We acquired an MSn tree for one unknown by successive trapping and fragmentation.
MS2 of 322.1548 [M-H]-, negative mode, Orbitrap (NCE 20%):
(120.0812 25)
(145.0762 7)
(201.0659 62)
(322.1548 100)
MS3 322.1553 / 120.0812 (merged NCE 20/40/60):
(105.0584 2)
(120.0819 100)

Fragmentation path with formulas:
C19H20N3O2-, minus C11H10N2O2 gives C8H10N-
Question: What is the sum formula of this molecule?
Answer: C19H21N3O2
Question: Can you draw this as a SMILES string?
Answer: Cc1cc(C)cc(NC(=O)NC2CCN(c3ccccc3)C2=O)c1
Question: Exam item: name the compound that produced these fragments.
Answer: 1-(3,5-DIMETHYLPHENYL)-3-(2-OXO-1-PHENYLPYRROLIDIN-3-YL)UREA
